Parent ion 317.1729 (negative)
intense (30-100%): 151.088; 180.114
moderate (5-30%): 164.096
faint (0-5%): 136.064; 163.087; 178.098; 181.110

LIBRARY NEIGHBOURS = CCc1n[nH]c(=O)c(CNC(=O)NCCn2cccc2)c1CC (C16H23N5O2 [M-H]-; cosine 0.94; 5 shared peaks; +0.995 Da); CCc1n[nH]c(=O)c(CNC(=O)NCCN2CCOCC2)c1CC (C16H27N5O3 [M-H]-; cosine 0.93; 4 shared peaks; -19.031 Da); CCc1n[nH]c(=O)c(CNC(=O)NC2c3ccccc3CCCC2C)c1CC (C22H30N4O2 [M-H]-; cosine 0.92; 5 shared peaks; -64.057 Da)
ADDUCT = [M-H]-
NEUTRAL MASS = 318.1804
FORMULA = C15H22N6O2
PRECURSOR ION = C15H21N6O2-
RDBE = 8
SMILES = CCc1n[nH]c(=O)c(CNC(=O)NCc2ccnn2C)c1CC
INSTRUMENT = Bruker timsTOF Pro 2
COLLISION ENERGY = 40 eV
CCS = 178.6
